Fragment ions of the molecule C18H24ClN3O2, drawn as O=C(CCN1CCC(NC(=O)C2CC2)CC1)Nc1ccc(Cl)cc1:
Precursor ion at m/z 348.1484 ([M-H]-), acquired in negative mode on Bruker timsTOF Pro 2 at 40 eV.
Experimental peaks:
180.0228 25 C9H7ClNO-
167.1193 100 C9H15N2O-
165.1026 4 C9H13N2O-
126.0117 79 C6H5ClN-
110.0614 4 C6H8NO-
84.0465 9 C4H6NO-
Collision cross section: 182.8
